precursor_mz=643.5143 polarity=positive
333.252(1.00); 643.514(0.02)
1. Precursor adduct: [2M+Na]+
2. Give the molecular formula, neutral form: C18H34N2O2
3. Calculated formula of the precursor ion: C36H68N4NaO4+
4. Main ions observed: 333.252 C18H34N2NaO2+
5. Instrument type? Bruker timsTOF Pro 2
6. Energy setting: stepped 20/40/60 eV
7. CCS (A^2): 255.6
